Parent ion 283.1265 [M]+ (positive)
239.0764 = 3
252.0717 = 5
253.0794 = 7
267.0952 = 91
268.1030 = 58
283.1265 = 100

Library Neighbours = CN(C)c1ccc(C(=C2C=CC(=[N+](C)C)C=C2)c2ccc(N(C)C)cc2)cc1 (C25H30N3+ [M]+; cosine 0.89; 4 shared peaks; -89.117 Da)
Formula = C17H19N2S+
Precursor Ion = C17H19N2S+
Fragments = 268.1030 C16H16N2S+; 267.0952 C16H15N2S+; 253.0794 C15H13N2S+
Smiles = Cc1ccc2c(c1)sc(-c1ccc(N(C)C)cc1)[n+]2C
Instrument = Orbitrap ID-X
Collision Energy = stepped or merged NCE 20/60
